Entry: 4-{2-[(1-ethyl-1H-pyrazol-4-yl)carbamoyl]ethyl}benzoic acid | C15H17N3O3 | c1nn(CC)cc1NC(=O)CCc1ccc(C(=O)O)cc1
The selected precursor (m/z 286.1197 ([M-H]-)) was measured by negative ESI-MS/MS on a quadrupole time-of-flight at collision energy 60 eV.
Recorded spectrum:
77.040;0.11 = C6H5-,81.033;0.27,94.041;0.03 = C4H4N3-,103.055;0.10 = C8H7-,108.021;1.00 = C4H2N3O-,131.048;0.02 = C9H7O-,169.078;0.09,180.069;0.02
Ion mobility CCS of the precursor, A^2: 166.4
